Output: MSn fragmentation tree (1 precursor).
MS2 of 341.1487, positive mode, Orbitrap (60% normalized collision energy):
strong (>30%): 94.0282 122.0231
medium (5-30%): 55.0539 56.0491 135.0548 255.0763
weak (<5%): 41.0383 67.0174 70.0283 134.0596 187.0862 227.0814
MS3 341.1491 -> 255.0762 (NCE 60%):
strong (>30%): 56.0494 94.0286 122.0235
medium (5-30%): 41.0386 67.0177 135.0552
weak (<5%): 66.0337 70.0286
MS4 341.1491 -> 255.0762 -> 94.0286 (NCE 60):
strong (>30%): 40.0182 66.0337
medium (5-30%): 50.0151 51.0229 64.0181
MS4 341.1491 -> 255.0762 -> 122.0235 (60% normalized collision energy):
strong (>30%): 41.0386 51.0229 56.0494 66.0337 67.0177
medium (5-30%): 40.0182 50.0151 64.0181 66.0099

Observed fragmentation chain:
C19H21N2O4+ -(C5H10O)-> C14H11N2O3+ -(C9H7NO2)-> C5H4NO+
C19H21N2O4+ -(C5H10O)-> C14H11N2O3+ -(C8H7NO)-> C6H4NO2+
1. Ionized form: [M+H]+
2. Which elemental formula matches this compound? C19H20N2O4
3. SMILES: COC(=O)c1ccccc1N(C)C(=O)c1ccnc(OCC2CC2)c1
